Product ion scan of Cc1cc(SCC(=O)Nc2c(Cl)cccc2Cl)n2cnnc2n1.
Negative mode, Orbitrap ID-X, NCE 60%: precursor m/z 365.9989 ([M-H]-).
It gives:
above 30% of base peak: 165.023
5-30%: 66.009, 133.051
below 5%: 91.029, 107.035
